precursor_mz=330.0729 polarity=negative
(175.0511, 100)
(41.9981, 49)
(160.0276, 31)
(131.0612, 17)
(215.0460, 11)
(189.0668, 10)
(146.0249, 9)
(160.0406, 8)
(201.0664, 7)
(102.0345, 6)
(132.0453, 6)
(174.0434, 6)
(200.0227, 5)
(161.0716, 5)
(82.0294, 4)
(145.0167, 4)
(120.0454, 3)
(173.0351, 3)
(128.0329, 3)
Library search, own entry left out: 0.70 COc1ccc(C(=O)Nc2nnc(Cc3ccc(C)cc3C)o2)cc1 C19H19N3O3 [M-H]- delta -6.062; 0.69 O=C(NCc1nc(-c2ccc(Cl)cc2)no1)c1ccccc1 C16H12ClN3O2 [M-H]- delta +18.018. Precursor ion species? [M-H]-. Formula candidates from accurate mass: C15H13N3O6 (-0.8 ppm), C11H9F4N7O (-0.9 ppm), C21H11F2NO (-2.1 ppm), C13H13ClF3N5 (-3.0 ppm), C8H19ClN5O5P (-3.2 ppm); 33 CHNOPSFCl formulas within 5 ppm. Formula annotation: C15H13N3O6. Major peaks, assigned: 215.0460 C11H7N2O3-, 189.0668 C10H9N2O2-, 175.0511 C9H7N2O2-, 160.0406 C9H6NO2-, 160.0276 C8H4N2O2-, 146.0249 C8H4NO2-, 131.0612 C8H7N2-, 41.9981 CNO-. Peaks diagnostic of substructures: 41.9981 = cyanate. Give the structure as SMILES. O=C(O)CNc1cccc2c1C(=O)N(C1CCC(=O)NC1=O)C2=O. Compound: Thalidomide-NH-CH2-COOH. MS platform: Orbitrap ID-X. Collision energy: NCE 60.
